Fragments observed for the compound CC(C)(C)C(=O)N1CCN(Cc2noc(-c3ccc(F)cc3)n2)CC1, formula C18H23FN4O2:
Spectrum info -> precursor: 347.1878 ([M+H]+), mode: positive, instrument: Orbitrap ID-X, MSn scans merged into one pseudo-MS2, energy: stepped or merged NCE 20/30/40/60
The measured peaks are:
57.0697: 100 = C4H9+; 183.1491: 86 = C10H19N2O+; 347.1874: 38 = C18H24FN4O2+; 146.0962: 15; 243.1041: 8 = C13H12FN4+; 79.0540: 8 = C6H7+; 128.1068: 7 = C7H14NO+; 99.0914: 4 = C5H11N2+; 77.0384: 4 = C6H5+; 103.0540: 4; 97.0758: 3 = C5H9N2+; 261.1144: 3 = C13H14FN4O+; 95.0490: 3 = C6H7O+; 186.0912: 3; 41.0385: 3 = C3H5+; 319.1817: 2
